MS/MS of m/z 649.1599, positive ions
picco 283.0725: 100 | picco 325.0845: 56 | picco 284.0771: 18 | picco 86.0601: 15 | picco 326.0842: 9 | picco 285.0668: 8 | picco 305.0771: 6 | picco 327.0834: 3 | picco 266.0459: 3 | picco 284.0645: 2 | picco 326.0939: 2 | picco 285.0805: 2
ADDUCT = [2M+H]+
NEUTRAL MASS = 324.0755
FORMULA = C12H15F3N2O3S
PRECURSOR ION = C24H31F6N4O6S2+
GROUPS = amide, sulfonamide, benzene ring, trifluoromethyl
SMILES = CC(=O)NCCNS(=O)(=O)c1ccc(C)c(C(F)(F)F)c1
INSTRUMENT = Bruker timsTOF Pro 2
COLLISION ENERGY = 40 eV
CCS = 229.4
